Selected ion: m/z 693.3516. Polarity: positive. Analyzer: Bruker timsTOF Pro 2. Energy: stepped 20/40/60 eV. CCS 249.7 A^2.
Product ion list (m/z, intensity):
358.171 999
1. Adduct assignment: [2M+Na]+
2. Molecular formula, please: C18H23F2N3O
